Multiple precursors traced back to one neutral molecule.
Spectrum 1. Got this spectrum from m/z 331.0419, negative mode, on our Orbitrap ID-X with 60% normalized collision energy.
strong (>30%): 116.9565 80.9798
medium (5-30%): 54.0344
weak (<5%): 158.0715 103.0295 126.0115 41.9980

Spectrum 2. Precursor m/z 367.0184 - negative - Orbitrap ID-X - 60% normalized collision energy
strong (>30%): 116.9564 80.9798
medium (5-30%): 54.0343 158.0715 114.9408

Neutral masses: 332.0492 from 331.0419 as [M-H]-; 332.0490 from 367.0184 as [M+Cl]-.
Provide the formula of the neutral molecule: C15H13ClN4OS. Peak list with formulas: from the [M+Cl]- precursor, 158.0715 C9H8N3-, 116.9564 C4H2ClS-, 114.9408 C4ClS-, 80.9798 C4HS-. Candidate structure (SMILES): Cn1nc(-c2ccncc2)cc1CNC(=O)c1ccc(Cl)s1.
